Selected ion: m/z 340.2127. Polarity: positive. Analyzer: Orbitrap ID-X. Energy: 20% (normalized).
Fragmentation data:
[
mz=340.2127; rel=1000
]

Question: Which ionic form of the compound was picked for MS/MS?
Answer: [M+H]+
Question: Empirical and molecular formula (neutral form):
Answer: C19H25N5O
